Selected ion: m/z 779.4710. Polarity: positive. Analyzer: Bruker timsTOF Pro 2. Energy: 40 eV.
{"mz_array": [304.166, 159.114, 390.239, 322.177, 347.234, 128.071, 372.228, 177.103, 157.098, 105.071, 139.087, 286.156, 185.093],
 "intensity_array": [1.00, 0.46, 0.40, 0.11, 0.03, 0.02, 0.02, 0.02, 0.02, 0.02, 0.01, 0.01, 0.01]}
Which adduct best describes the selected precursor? [2M+H]+
So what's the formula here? C21H31N3O4
Unsaturation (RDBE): 8
Functional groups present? amide, alcohol, urea, benzene ring, pyrrolidine
In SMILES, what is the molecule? CNC(=O)CC1CN(C(=O)NCc2cccc(COC3CCCC3)c2)CC1O
